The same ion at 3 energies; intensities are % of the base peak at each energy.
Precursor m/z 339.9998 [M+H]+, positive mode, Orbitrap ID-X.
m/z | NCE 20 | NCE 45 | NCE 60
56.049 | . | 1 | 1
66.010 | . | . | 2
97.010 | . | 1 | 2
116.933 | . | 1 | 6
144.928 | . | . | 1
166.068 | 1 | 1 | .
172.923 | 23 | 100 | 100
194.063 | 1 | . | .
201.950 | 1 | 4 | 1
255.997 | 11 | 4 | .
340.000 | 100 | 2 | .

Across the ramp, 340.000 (C14H15BrNO2S+) is the base peak at the low end and 172.923 (C5H2BrO2+) at the high end.
Write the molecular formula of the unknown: C14H14BrNO2S. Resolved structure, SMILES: O=C(c1ccc(Br)o1)N1CCC(c2cccs2)CC1.
